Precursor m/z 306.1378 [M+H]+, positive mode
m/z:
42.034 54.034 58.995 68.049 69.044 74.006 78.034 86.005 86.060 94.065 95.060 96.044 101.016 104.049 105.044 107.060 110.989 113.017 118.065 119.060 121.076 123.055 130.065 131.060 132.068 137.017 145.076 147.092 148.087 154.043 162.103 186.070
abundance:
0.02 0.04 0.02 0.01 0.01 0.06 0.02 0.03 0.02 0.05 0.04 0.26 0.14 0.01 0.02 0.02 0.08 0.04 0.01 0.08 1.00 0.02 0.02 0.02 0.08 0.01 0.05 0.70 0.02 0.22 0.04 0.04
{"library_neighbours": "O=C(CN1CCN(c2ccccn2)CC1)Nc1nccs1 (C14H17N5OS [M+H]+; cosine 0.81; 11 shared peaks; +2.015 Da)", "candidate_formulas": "C13H21ClFN3O2 (-0.4 ppm), C14H19N5OS (-1.7 ppm), C8H18F3N5O4 (-1.9 ppm), C15H25Cl2NO (-2.6 ppm); 14 CHNOPSFCl formulas within 5 ppm", "formula": "C14H19N5OS", "precursor_ion": "C14H20N5OS+", "smiles": "COCCc1nsc(N2CCN(c3ccccn3)CC2)n1", "name": "1-[3-(2-methoxyethyl)-1,2,4-thiadiazol-5-yl]-4-(pyridin-2-yl)piperazine", "instrument": "Orbitrap ID-X", "collision_energy": "NCE 60%"}
